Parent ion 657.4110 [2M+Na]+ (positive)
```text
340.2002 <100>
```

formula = C18H27N3O2
rdbe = 7
instrument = Bruker timsTOF Pro 2
collision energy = stepped 20/40/60 eV
ccs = 262.4
